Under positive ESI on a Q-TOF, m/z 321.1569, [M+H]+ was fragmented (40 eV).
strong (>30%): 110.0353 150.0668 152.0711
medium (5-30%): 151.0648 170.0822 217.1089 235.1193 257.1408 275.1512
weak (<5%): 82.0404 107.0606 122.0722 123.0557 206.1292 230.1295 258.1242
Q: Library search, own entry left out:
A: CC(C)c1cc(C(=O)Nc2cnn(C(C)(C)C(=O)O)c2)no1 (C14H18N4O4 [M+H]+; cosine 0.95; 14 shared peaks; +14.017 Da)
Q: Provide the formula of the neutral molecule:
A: C15H20N4O4
Q: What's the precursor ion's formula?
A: C15H21N4O4+
Q: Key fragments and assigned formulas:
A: 275.1512 C14H19N4O2+, 235.1193 C11H15N4O2+, 152.0711 C8H10NO2+, 150.0668 C7H8N3O+, 110.0353 C4H4N3O+
Q: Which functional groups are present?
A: carboxylic acid, amide, pyrazole
Q: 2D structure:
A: CC(C)(C)c1cc(C(=O)Nc2cnn(C(C)(C)C(=O)O)c2)no1
Q: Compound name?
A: 2-[4-(5-tert-butyl-1,2-oxazole-3-amido)-1H-pyrazol-1-yl]-2-methylpropanoic acid
